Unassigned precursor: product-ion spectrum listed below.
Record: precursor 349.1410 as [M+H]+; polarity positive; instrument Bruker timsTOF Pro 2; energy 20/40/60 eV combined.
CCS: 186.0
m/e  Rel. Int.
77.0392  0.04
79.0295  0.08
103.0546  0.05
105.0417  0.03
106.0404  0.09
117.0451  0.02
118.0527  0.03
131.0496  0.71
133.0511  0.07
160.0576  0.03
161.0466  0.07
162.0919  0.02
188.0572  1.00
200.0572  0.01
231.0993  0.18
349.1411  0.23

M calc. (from [M+H]+): 349.1410 - 1.0073 = 348.1337 Da
10 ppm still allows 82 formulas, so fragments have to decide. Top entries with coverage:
C18H16N6O2 +0.7 ppm, 99%
C15H17FN6O3 -2.6 ppm, 99%
C13H17ClN10 +3.2 ppm, 97%
C16H21N4O3P -4.0 ppm, 99%
Rather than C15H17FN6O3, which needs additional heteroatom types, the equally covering C18H16N6O2 is selected (+0.7 ppm, RDBE 14).
With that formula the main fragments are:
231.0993 C10H11N6O+, loss of C8H6O
188.0572 C8H6N5O+, loss of C10H11NO
133.0511 C6H5N4+, loss of C12H12N2O2
131.0496 C9H7O+, loss of C9H10N6O
79.0295 C4H3N2+, loss of C14H14N4O2
Q: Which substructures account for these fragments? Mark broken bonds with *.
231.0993 *CN(C)C(=O)Nc1cnn(-c2ncccn2)c1
188.0572 *C(=O)Nc1cnn(-c2ncccn2)c1
131.0496 *Cc1cc2ccccc2o1
79.0295 *c1ncccn1
Candidate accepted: CN(Cc1cc2ccccc2o1)C(=O)Nc1cnn(-c2ncccn2)c1, C18H16N6O2.
